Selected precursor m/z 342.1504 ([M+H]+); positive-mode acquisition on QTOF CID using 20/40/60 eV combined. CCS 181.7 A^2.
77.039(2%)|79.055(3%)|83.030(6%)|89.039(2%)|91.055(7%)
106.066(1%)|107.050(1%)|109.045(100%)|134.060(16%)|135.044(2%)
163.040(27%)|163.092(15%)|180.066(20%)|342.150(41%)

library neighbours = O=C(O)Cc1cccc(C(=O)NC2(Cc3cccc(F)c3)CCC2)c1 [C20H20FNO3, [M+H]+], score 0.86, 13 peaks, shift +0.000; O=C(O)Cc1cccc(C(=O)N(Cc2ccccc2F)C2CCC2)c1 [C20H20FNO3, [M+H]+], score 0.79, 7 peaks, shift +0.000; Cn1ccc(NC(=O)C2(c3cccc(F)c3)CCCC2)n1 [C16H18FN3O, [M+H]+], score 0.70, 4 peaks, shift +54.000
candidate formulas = C11H23N3O9 (-0.9 ppm), C20H20FNO3 (+1.2 ppm), C10H21F2N7O2S (-4.2 ppm), C15H26F3NS2 (-8.1 ppm); 50 CHNOPSFCl formulas within 10 ppm
formula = C20H20FNO3
fragments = 180.066 C9H10NO3+; 163.040 C9H7O3+; 109.045 C7H6F+
diagnostic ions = 109.045 = fluorobenzyl; 91.055 = benzyl/tropylium
rdbe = 11
smiles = O=C(O)Cc1cccc(C(=O)NCC2(c3ccc(F)cc3)CCC2)c1
